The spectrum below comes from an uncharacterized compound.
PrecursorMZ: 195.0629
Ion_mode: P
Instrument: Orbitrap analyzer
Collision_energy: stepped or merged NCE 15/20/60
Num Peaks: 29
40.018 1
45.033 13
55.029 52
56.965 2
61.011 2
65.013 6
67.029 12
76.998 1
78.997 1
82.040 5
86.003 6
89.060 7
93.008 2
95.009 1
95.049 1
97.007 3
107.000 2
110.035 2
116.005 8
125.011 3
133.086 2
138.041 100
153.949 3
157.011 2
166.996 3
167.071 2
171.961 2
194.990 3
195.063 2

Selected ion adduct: [M+H]+
Q: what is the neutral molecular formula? C6H6N6O2
Inferred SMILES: Cn1nnc2c(C(N)=O)ncn2c1=O
Title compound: temozolomide
Has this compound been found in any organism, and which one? Taiwanofungus camphoratus
